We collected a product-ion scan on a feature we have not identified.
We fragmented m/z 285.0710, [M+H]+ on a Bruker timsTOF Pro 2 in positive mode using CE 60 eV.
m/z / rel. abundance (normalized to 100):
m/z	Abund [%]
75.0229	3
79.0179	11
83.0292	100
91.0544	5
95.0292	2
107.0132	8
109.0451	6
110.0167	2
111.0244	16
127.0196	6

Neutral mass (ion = [M+H]+): 285.0710 - 1.0073 = 284.0637 Da.
Taking C12H13FN2O3S from the 46 candidates at 10 ppm (+2.2 ppm error, RDBE 7).
Peak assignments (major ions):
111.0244 C6H4FO+, loss of C6H10N2O2S
109.0451 C7H6F+, loss of C5H8N2O3S; fluorobenzyl
91.0544 C7H7+, loss of C5H7FN2O3S
83.0292 C5H4F+, loss of C7H10N2O3S
Annotated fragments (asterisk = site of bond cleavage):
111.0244 *Oc1cc(*)ccc1F
The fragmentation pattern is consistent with CCOc1cc(S(=O)(=O)n2ccc(C)n2)ccc1F, formula C12H13FN2O3S.
